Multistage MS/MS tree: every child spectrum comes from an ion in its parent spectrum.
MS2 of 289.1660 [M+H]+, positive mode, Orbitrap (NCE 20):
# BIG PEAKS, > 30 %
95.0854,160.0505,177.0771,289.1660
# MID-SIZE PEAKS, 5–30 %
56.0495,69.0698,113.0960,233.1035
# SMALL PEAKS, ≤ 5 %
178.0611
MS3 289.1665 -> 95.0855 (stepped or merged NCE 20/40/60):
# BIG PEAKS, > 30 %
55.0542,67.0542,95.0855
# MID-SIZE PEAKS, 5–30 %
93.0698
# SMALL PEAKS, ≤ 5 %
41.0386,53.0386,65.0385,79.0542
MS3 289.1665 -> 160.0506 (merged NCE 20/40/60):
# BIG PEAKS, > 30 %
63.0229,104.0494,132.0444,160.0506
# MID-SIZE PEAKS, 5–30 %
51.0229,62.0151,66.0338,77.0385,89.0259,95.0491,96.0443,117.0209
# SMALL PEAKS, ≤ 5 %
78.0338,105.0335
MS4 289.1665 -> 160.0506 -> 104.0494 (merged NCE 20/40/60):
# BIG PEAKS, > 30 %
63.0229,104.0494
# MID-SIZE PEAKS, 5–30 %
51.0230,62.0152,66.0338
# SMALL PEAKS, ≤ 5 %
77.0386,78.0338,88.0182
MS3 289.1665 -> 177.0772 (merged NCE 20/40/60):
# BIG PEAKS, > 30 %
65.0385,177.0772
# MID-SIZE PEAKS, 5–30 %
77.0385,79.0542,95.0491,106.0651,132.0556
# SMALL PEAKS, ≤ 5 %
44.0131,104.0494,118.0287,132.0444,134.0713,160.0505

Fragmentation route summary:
C15H21N4O2+ -(C8H10N4O2)-> C7H11+
C15H21N4O2+ -(C7H15NO)-> C8H6N3O+ -(CN2O)-> C7H6N+
C15H21N4O2+ -(C7H12O)-> C8H9N4O+
Q: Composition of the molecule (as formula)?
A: C15H20N4O2
Q: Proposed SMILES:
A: Cn1nnc2cc(C(=O)NC3CCOC(C)(C)C3)ccc21
